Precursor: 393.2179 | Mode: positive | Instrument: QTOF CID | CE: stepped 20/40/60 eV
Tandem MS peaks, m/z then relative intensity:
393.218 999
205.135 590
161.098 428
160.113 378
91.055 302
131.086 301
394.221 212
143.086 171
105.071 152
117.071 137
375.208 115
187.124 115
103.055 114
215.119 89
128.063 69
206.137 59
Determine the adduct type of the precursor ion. [M+H]+. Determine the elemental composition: C24H28N2O3. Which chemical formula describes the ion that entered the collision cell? C24H29N2O3+. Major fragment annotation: 205.135 C12H17N2O+, 161.098 C11H13O+, 160.113 C11H14N+. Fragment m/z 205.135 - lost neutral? C12H12O2. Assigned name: N-[1-(4-methylphenyl)-2-oxopiperidin-3-yl]-4-phenyloxane-4-carboxamide. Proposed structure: Cc1ccc(N2CCCC(NC(=O)C3(c4ccccc4)CCOCC3)C2=O)cc1.
